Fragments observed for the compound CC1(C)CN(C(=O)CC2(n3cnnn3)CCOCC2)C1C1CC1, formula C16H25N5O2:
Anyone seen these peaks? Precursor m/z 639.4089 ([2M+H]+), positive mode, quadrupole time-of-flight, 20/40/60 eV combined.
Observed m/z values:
107.0498 16
109.1017 31
124.0764 11
152.1061 18
154.0885 15
292.2029 52
320.2066 100
Collision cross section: 245.0
